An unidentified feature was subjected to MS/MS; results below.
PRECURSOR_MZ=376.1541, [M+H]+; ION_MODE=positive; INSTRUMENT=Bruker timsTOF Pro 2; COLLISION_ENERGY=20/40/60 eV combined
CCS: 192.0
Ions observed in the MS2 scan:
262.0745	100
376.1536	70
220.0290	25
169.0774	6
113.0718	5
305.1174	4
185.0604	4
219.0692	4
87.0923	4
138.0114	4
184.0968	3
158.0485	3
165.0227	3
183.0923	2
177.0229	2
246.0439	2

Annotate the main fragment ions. 305.1174 C15H18ClN4O+; 262.0745 C13H13ClN3O+; 220.0290 C10H7ClN3O+; 219.0692 C12H12ClN2+; 113.0718 C5H9N2O+. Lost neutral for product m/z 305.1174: C3H5NO. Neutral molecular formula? C18H22ClN5O2. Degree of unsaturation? 10. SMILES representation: CC(C)c1c(NC(=O)N2CCNC(=O)C2C)cnn1-c1ccccc1Cl. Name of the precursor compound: N-[1-(2-chlorophenyl)-5-(propan-2-yl)-1H-pyrazol-4-yl]-2-methyl-3-oxopiperazine-1-carboxamide.
